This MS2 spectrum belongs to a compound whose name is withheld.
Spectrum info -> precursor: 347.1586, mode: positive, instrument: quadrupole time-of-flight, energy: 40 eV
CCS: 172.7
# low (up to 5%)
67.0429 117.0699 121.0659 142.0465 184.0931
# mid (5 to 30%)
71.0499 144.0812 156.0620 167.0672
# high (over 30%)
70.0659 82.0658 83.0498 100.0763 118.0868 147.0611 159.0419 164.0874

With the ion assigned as [M+H]+, the free molecule has mass 347.1586 - 1.0073 = 346.1513.
Only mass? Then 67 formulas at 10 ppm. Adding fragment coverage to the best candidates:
C11H19FN8O4 0.0 ppm, 100%
C16H21F3N2O3 +2.6 ppm, 100%
C14H18N8O3 +3.3 ppm, 100%
C16H21F3N2O3 or C14H18N8O3? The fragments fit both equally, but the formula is C16H21F3N2O3 (+2.6 ppm, RDBE 6).
Main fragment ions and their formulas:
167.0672 C10H9F2+, loss of C6H13FN2O3
164.0874 C10H11FN+, loss of C6H11F2NO3
159.0419 C8H6F3+, loss of C8H16N2O3
118.0868 C5H12NO2+, loss of C11H10F3NO
100.0763 C5H10NO+, loss of C11H12F3NO2
83.0498 C5H7O+, loss of C11H15F3N2O2
82.0658 C5H8N+, loss of C11H14F3NO3
71.0499 C4H7O+, loss of C12H15F3N2O2
70.0659 C4H8N+, loss of C12H14F3NO3
Assign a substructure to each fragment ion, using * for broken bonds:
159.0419 *Cc1ccccc1C(F)(F)F
118.0868 *NCC1(O)CCOC1
100.0763 *NCC1(*)CCOC1
83.0498 *CC1(*)CCOC1
Candidate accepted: CC(Cc1ccccc1C(F)(F)F)NC(=O)NCC1(O)CCOC1, C16H21F3N2O3.
